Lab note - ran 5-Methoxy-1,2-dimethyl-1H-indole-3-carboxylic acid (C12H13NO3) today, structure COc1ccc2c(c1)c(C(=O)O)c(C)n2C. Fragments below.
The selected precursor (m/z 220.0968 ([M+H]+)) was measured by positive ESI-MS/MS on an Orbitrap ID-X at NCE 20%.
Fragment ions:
161.084 12
176.107 100
202.086 31
220.097 28
